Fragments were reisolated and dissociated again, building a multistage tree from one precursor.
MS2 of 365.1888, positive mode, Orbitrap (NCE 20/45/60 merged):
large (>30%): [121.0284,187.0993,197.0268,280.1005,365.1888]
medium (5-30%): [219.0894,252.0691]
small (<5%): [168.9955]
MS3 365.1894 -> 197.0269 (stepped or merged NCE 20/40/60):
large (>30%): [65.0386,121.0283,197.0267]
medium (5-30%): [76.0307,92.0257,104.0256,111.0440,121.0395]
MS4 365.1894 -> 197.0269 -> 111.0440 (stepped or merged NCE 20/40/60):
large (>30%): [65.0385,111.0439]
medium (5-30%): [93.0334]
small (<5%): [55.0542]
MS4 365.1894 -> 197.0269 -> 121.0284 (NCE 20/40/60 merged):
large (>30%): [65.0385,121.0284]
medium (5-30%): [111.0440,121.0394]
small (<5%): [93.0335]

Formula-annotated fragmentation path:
C19H29N2O3S+ -(C10H20N2)-> C9H9O3S+
{"adduct": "[M+H]+", "formula": "C19H28N2O3S", "smiles": "CCS(=O)(=O)c1ccc(C(=O)N2CCCC2CN2CCCCC2)cc1"}
